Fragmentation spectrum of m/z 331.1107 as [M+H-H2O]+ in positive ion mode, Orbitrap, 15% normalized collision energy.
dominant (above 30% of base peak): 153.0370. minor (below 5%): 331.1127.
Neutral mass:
348.1144
Which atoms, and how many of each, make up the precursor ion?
C17H19N2O3S+
What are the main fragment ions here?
153.0370 C8H9OS+
How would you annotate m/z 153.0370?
C8H9OS+
From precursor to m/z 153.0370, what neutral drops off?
C9H10N2O2
Candidate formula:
C17H20N2O4S
Equivalents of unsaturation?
9
Can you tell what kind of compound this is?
Thiophenes / Thiophene carboxylic acids and derivatives
Functional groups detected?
carboxylic acid; amide; thiophene
Resolved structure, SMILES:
CCc1c(C(=O)NNC(=O)C2C3C=CC(C3)C2C(=O)O)csc1C
